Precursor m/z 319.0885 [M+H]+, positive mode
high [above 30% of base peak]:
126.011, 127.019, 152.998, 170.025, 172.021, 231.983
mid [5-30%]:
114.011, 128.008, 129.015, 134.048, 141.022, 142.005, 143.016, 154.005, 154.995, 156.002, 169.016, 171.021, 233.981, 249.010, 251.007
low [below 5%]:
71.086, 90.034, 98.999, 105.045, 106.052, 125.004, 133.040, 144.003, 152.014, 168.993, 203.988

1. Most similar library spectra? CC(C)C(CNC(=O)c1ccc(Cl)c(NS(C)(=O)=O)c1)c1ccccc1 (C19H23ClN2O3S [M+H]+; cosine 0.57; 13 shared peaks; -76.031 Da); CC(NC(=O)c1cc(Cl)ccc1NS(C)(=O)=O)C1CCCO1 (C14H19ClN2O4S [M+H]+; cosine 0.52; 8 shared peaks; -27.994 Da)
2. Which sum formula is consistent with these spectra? C13H19ClN2O3S
3. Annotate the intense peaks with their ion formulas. 231.983 C8H7ClNO3S+, 169.016 C7H6ClN2O+, 154.005 C7H5ClNO+, 141.022 C6H6ClN2+, 126.011 C6H5ClN+
4. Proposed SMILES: CC(C)C(C)NC(=O)c1ccc(Cl)c(NS(C)(=O)=O)c1
5. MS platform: Bruker timsTOF Pro 2
6. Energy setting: 40 eV
7. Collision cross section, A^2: 174.8
